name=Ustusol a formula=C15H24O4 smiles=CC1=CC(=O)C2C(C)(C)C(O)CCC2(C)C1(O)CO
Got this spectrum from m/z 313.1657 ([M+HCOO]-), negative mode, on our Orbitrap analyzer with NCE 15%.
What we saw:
44.998 100
97.066 7
111.045 2
189.128 6
235.133 45
237.149 90
251.128 6
267.159 46
313.164 33
